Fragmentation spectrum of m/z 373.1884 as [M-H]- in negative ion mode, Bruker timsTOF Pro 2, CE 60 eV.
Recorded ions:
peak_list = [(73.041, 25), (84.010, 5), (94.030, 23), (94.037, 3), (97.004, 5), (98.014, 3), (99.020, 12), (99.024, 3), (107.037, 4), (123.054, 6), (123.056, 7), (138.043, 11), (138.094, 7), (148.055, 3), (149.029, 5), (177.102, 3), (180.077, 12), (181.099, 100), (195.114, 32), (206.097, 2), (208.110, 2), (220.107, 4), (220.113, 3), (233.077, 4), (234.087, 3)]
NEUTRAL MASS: 374.1954
PRECURSOR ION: C19H25N4O4-
FRAGMENTS: 195.114 C10H15N2O2-, 181.099 C9H13N2O2-, 73.041 C2H5N2O-
FORMULA: C19H26N4O4
RDBE: 9
GROUPS: amide, imide, urea, pyridine
SMILES: CCOc1ncccc1CNC(=O)CN1C(=O)NC2(CCCCC2C)C1=O
